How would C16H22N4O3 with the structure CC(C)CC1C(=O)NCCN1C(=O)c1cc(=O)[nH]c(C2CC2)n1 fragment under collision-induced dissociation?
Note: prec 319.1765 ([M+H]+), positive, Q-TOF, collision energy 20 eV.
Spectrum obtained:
STRONG (over 30%): 206.093 [C10H12N3O2+] 291.182 [C15H23N4O2+] 319.177 [C16H23N4O3+]. MEDIUM (5 to 30%): 205.108 [C10H13N4O+] 273.171 [C15H21N4O+]. WEAK (up to 5%): 275.187 [C15H23N4O+].
Ion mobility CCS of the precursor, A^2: 178.6
